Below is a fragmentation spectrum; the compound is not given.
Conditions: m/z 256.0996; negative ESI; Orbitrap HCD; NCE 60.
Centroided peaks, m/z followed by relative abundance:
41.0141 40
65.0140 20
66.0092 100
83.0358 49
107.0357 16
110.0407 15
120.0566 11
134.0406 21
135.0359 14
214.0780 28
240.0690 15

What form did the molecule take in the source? [M-H]-. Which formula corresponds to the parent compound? C13H12FN5. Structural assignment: n1cnn2c(Nc3ccc(F)cc3)cc(CC)nc12.
